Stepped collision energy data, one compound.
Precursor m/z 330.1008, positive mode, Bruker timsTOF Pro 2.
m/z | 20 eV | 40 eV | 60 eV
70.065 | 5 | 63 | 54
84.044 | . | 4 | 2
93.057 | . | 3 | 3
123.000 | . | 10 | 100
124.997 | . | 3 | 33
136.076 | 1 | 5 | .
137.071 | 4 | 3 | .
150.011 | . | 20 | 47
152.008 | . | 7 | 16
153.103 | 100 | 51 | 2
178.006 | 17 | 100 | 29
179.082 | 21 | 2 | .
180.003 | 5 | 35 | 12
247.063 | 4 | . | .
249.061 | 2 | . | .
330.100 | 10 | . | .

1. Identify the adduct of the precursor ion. [M+H]+
2. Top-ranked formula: C17H16ClN3O2
3. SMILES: Cc1cc(C2CCCN2C(=O)c2cc3cc(Cl)ccc3[nH]2)no1
